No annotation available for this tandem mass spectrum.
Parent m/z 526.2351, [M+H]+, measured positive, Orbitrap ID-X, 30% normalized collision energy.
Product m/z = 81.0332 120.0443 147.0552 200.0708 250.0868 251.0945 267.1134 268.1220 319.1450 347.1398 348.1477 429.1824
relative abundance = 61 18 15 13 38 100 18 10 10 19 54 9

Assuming [M+H]+, what neutral mass results? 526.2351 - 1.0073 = 525.2278 Da.
Formula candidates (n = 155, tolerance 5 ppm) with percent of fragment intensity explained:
C19H34F3N9OS2 -0.3 ppm, 92%
C29H36NO6P -0.4 ppm, 91%
C28H32FN3O6 +0.6 ppm, 100%
C21H32FN9O4S -0.7 ppm, 92%
C31H31N3O5 +2.8 ppm, 100%
Tie-break: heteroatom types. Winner C31H31N3O5 (+2.8 ppm, RDBE 18); runner-up C28H32FN3O6 needs more element kinds.
Explaining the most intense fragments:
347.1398 C21H19N2O3+, loss of C10H13NO2
251.0945 C16H13NO2+, loss of C15H19N2O3
250.0868 C16H12NO2+, loss of C15H20N2O3
120.0443 C7H6NO+, loss of C24H26N2O4
81.0332 C5H5O+, loss of C26H27N3O4
Confirmed: O=C1c2ccccc2NC(c2ccc(OC)c(COc3c(C)cc(NC(C)=O)cc3C)c2)N1Cc1ccco1 (C31H31N3O5).
A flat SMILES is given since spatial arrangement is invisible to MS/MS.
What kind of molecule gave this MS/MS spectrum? Diazanaphthalenes / Benzodiazines
